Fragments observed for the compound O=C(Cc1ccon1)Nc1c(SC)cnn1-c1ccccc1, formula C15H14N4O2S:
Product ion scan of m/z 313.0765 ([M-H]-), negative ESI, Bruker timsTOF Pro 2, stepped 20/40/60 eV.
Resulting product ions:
major [>30%]: m/z 313.0763 [C15H13N4O2S-],189.0369,82.0297 [C4H4NO-]
moderate [5-30%]: m/z 298.0527 [C14H10N4O2S-],266.0805 [C14H10N4O2-],246.0707 [C12H12N3OS-],231.0471,216.0232 [C10H6N3OS-],117.0453,95.9786
minor [<5%]: m/z 202.0438 [C10H8N3S-],96.9864,68.0139 [C3H2NO-],65.9985 [C3NO-]
Collision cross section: 170.3
